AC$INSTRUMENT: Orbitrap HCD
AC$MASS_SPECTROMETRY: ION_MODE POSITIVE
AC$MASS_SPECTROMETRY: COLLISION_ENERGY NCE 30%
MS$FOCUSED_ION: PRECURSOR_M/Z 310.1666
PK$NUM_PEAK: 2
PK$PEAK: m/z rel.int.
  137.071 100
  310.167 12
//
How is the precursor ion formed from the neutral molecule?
[M+H]+
Monoisotopic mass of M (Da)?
309.1590
Which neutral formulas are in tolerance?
C17H19N5O (+1.2 ppm), C13H24FNO6 (+1.8 ppm), C16H24ClN3O (-4.7 ppm); 10 CHNOPSFCl formulas within 5 ppm
Predicted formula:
C17H19N5O
Assign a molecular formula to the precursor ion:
C17H20N5O+
What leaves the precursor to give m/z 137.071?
C10H11N3
Candidate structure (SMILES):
Cc1nn(C)c(C)c1C(=O)N1CC(n2cnc3ccccc32)C1
